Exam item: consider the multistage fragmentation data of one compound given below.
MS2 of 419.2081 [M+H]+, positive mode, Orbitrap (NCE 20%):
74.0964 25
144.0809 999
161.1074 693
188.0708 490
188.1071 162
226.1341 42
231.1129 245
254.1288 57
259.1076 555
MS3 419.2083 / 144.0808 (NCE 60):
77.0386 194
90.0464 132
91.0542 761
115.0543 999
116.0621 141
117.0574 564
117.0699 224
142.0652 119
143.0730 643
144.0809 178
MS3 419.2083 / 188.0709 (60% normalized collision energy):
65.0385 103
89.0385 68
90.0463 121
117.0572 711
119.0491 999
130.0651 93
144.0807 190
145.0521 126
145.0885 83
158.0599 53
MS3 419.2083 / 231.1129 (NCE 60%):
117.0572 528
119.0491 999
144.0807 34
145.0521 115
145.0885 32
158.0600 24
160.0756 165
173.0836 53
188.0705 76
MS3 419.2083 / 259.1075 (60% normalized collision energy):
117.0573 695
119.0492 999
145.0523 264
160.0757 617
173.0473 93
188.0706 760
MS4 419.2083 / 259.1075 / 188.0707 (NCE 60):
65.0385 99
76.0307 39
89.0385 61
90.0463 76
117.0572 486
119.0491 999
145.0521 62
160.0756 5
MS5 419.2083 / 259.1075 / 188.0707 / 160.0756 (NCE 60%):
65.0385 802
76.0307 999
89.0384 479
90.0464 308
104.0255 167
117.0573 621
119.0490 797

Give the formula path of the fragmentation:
C24H27N4O3+, minus C14H17N3O3 gives C10H10N+
C24H27N4O3+, minus C13H17N3O gives C11H10NO2+
C24H27N4O3+, minus C11H12N2O gives C13H15N2O2+
C24H27N4O3+, minus C10H12N2 gives C14H15N2O3+, minus C3H5NO gives C11H10NO2+, minus CO gives C10H10NO+
1. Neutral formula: C24H26N4O3
2. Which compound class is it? Carboxylic acids and derivatives
3. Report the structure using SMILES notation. COc1ccc2c(c1)cc(C(=O)NC(C)C(=O)NCCc1c[nH]c3ccccc13)n2C
